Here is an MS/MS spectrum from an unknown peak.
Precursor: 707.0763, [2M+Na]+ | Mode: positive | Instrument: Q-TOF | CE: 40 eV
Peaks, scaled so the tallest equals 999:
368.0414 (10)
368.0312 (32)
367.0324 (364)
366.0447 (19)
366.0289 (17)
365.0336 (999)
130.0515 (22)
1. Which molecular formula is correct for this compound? C14H15ClN2O4S
2. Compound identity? 4-chloro-2,5-dimethoxy-N-(6-methylpyridin-2-yl)benzene-1-sulfonamide
3. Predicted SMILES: COc1cc(S(=O)(=O)Nc2cccc(C)n2)c(OC)cc1Cl
